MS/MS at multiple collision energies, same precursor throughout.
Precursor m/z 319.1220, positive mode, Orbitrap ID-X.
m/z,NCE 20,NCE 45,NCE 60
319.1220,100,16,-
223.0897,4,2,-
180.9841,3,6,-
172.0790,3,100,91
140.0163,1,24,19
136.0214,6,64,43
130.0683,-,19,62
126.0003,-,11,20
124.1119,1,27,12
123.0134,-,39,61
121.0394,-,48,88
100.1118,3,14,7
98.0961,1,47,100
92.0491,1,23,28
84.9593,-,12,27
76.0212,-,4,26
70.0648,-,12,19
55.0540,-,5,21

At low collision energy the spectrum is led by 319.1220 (C15H19N4O2S+); at high energy, 98.0961 (C6H12N+) takes over.
Adduct: [M+H]+
Fragments: 172.0790 C8H14NOS+; 130.0683 C6H12NS+; 124.1119 C8H14N+; 123.0134 C6H5NS+; 100.1118 C6H14N+; 98.0961 C6H12N+; 92.0491 C6H6N+; 76.0212 C2H6NS+
Formula: C15H18N4O2S
Smiles: O=C(CSc1nnc(-c2ccncc2)o1)N1CCCCCC1
